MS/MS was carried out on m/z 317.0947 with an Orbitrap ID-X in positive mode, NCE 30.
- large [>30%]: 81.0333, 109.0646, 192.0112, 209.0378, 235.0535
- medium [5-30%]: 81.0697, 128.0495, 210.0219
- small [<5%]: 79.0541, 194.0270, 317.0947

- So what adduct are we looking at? [M+H]+
- Exact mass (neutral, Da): 316.0882
- Predicted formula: C16H16N2O3S
- What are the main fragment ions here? 235.0535 C11H11N2O2S+, 109.0646 C7H9O+, 81.0333 C5H5O+
- Which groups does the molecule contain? sulfonamide; benzene ring; pyridine; furan
- Proposed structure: CC(Cc1ccoc1)NS(=O)(=O)c1cccc2cccnc12
